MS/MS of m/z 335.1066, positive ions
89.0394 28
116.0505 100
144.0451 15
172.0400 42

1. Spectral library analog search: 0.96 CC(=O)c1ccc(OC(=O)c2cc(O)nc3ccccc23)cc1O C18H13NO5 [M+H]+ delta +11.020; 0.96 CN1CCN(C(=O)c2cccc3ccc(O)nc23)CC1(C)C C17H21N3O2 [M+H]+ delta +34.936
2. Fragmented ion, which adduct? [M+H]+
3. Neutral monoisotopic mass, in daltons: 334.0987
4. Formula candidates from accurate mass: C16H18N2O4S (+1.8 ppm), C19H15ClN4 (+2.4 ppm), C21H15FO3 (-3.6 ppm), C12H11F5N6 (+8.3 ppm); 88 CHNOPSFCl formulas within 10 ppm
5. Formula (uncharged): C16H18N2O4S
6. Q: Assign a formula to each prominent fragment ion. 172.0400 C10H6NO2+, 144.0451 C9H6NO+, 116.0505 C8H6N+
7. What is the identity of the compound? 4-(2-hydroxyquinoline-8-carbonyl)-6-methyl-1lambda6,4-thiazepane-1,1-dione
8. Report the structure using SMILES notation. CC1CN(C(=O)c2cccc3ccc(O)nc23)CCS(=O)(=O)C1
9. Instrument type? Bruker timsTOF Pro 2
10. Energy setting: 60 eV
11. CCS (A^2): 168.1
